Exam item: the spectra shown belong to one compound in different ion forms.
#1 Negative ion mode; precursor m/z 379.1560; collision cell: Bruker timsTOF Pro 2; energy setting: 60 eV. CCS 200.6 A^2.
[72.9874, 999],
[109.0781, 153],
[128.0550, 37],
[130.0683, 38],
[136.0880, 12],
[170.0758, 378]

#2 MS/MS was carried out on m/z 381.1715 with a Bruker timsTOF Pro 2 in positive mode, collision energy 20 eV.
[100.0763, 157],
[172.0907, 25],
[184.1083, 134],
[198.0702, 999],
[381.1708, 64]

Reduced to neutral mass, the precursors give 380.1633 from 379.1560 as [M-H]-, 380.1642 from 381.1715 as [M+H]+.
Question: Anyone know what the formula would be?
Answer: C16H24N6O3S
Question: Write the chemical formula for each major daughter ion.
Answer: from the [M-H]- precursor, 170.0758 C7H12N3S-, 109.0781 C6H9N2-
Question: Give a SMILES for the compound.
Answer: c1(C2(NC(=O)Nc3nnc(CCC(C)C)s3)CCOCC2)nc(C)no1
